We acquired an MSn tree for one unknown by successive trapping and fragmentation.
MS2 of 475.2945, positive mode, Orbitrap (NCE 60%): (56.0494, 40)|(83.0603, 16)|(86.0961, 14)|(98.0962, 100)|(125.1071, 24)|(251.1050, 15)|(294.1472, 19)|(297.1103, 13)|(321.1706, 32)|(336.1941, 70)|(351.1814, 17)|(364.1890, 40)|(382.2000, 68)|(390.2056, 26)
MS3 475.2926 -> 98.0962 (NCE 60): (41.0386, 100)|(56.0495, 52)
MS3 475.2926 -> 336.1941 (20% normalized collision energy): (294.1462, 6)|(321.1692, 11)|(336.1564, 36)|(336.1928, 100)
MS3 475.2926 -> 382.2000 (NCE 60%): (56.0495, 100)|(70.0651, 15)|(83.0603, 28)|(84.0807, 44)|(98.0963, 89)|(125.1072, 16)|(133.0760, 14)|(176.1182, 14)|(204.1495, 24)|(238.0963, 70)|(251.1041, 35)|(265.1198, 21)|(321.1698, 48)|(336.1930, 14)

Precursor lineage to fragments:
C26H35N8O+ -(C20H23N7O)-> C6H12N+
C26H35N8O+ -(C8H13NO)-> C18H22N7+
Question: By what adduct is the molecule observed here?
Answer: [M+H]+
Question: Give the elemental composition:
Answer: C26H34N8O
Question: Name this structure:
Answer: Lerociclib
Question: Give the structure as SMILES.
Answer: CC(C)N1CCN(c2ccc(Nc3ncc4cc5n(c4n3)C3(CCCCC3)CNC5=O)nc2)CC1
